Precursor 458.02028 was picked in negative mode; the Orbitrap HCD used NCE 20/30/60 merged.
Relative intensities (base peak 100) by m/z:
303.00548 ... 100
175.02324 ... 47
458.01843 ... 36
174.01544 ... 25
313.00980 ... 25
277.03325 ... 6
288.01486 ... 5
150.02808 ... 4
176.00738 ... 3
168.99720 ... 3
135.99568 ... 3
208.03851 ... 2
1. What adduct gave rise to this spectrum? [M-H]-
2. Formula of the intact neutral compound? C18H11Cl2F4N5O
3. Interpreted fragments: 303.00548 C11H4ClF4N4-, 175.02324 C5H2F3N4-, 168.99720 C7H3ClFN2-
4. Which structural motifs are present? amide, aniline nitrogen, guanidine, benzene ring, pyrazole, trifluoromethyl, aryl fluoride
5. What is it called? Parimifasor
6. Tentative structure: O=C(NC(=Nc1cc(C(F)(F)F)[nH]n1)Nc1cc(F)cc(Cl)c1)c1cccc(Cl)c1
